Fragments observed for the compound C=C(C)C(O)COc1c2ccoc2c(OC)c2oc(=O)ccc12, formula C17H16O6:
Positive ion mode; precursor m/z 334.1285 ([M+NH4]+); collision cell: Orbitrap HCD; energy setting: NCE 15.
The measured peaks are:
# high (30-100%)
231.029 [C12H7O5+] 299.092 [C17H15O5+]
# mid (5-30%)
233.045 [C12H9O5+] 317.102 [C17H17O6+]
